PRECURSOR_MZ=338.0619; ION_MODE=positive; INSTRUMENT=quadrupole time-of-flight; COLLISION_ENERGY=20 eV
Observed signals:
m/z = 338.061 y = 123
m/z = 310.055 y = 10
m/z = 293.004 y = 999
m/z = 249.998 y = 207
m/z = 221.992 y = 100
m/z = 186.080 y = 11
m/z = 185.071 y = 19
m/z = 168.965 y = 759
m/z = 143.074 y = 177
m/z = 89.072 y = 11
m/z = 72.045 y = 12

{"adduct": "[M+H]+", "formula": "C13H16BrN5O", "smiles": "CN(C)C(=O)NCc1cn(Cc2ccc(Br)cc2)nn1"}
